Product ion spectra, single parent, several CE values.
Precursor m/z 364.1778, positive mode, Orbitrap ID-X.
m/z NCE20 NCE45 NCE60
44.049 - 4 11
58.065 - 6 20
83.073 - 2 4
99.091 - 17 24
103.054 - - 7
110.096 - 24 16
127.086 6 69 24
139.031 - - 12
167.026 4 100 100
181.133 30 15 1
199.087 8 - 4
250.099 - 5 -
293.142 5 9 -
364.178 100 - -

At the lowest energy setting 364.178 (C19H27ClN3O2+) is the base peak; at the highest, 167.026 (C9H8ClO+) is.
Question: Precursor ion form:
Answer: [M+H]+
Question: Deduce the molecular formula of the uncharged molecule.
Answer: C19H26ClN3O2
Question: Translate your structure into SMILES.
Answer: Cc1cc(Cl)c(C(=O)NC2CCN(C3CCN(C)C3=O)CC2)cc1C
Question: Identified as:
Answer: 2-chloro-4,5-dimethyl-N-[1-(1-methyl-2-oxopyrrolidin-3-yl)piperidin-4-yl]benzamide
